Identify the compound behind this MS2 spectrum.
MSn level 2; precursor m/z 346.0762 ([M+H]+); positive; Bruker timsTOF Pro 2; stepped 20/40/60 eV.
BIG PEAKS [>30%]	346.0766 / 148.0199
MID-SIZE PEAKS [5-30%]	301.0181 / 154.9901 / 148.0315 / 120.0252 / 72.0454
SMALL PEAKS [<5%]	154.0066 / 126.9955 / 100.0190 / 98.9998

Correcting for [M+H]+, the parent compound comes out at 346.0762 - 1.0073 = 345.0689 Da.
Mass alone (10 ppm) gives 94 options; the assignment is C17H13ClFN3O2, error +2.6 ppm, RDBE 12.
Candidate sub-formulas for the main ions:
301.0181 C15H7ClFN2O2+, loss of dimethylamine or ethylamine (C2H7N)
148.0199 C8H3FNO+, loss of C9H11ClN2O
120.0252 C7H3FN+, loss of C10H11ClN2O2
72.0454 C3H6NO+, loss of C14H8ClFN2O
What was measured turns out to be CN(C)C(=O)c1ccc(NC(=O)c2ccc(F)c(C#N)c2)cc1Cl, i.e. C17H13ClFN3O2.
